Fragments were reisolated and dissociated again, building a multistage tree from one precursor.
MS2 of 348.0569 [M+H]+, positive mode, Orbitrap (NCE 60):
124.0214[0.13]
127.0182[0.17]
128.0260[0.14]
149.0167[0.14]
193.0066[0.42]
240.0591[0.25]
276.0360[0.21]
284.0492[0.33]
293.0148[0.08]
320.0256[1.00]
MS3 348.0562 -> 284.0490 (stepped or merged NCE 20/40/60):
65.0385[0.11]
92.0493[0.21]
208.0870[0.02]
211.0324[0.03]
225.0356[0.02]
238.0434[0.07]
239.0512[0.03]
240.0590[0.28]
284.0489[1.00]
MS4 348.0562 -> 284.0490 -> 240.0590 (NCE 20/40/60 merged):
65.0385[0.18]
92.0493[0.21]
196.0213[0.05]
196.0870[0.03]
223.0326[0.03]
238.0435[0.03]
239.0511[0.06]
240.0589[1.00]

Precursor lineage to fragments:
C16H15ClN3O2S+ -(C2H5Cl)-> C14H10N3O2S+ -(CO2)-> C13H10N3S+
{"formula": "C16H14ClN3O2S", "smiles": "CCOC(=O)c1sc2ncnc(Nc3ccc(Cl)cc3)c2c1C"}
